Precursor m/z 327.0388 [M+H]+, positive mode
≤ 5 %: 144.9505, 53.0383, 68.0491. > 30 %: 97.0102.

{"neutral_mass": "326.0314", "formula": "C14H15ClN2OS2", "fragments": "97.0102 C5H5S+", "smiles": "O=C(NC1CCN(Cc2ccsc2)C1)c1ccc(Cl)s1", "instrument": "Orbitrap ID-X", "collision_energy": "60% (normalized)"}
